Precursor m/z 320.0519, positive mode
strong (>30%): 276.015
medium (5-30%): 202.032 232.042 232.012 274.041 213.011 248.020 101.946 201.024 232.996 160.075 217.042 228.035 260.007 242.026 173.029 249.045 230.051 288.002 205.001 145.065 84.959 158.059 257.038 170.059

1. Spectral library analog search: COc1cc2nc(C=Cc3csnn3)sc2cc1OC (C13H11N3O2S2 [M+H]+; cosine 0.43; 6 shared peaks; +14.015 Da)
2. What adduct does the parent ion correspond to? [M+H]+
3. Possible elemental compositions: C10H9F3N5O2P (+0.1 ppm), C14H13N3O2S2 (-0.9 ppm), C9H14ClN7S2 (+1.8 ppm); 38 CHNOPSFCl formulas within 5 ppm
4. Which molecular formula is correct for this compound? C14H13N3O2S2
5. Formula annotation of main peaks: 260.007 C12H8N2OS2+, 242.026 C13H8NO2S+, 228.035 C12H8N2OS+
6. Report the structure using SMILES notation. n1(N)c(SC)nc2cc(-c3cccc(OC)c3)sc2c1=O
7. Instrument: Orbitrap ID-X
8. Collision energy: NCE 60
